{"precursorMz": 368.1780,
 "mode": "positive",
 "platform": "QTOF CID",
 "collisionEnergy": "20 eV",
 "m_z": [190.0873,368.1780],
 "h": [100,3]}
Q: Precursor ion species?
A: [M+H]+
Q: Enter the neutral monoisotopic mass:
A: 367.1696
Q: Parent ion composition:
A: C21H23FN3O2+
Q: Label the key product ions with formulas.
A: 190.0873 C11H12NO2+
Q: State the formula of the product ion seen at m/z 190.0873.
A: C11H12NO2+
Q: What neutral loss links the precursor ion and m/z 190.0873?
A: C10H11FN2
Q: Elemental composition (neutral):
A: C21H22FN3O2
Q: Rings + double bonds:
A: 12
Q: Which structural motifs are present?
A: amide; aniline nitrogen; benzene ring; indole; morpholine; aryl fluoride
Q: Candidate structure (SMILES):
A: O=C(NCCc1c[nH]c2cc(F)ccc12)c1ccc(N2CCOCC2)cc1
Q: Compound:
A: N-[2-(6-fluoro-1H-indol-3-yl)ethyl]-4-(morpholin-4-yl)benzamide
